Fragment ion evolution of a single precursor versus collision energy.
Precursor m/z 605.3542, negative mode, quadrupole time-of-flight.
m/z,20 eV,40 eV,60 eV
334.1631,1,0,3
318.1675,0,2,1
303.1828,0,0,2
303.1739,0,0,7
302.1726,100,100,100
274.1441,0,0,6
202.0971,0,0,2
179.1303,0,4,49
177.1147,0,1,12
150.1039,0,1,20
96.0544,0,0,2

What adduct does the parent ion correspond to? [2M-H]-. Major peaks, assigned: 302.1726 C14H20N7O-; 179.1303 C9H15N4-; 177.1147 C9H13N4-; 150.1039 C8H12N3-. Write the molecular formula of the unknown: C14H21N7O. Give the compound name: 1-(1-ethyl-1H-1,2,3-triazole-5-carbonyl)-4-(5-ethyl-1H-1,2,4-triazol-3-yl)piperidine. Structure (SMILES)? CCc1nc(C2CCN(C(=O)c3cnnn3CC)CC2)n[nH]1.
